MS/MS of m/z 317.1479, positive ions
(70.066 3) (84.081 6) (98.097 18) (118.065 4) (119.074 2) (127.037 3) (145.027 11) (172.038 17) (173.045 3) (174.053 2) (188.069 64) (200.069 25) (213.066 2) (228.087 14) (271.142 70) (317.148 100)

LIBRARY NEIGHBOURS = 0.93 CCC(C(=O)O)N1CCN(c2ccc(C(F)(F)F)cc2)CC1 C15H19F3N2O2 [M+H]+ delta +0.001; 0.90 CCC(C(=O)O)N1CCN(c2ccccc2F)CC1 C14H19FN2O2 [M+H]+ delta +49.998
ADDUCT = [M+H]+
NEUTRAL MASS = 316.1399
CANDIDATE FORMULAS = C12H20F4N2O3 (-1.2 ppm), C15H19F3N2O2 (+2.4 ppm), C13H16N8O2 (+3.2 ppm), C8H22FN6O4P (-5.7 ppm); 42 CHNOPSFCl formulas within 10 ppm
FORMULA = C15H19F3N2O2
SMILES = FC(F)(F)c1cccc(N2CCN(C(CC)C(=O)O)CC2)c1
INSTRUMENT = Bruker timsTOF Pro 2
COLLISION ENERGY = 20/40/60 eV combined
CCS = 176.1
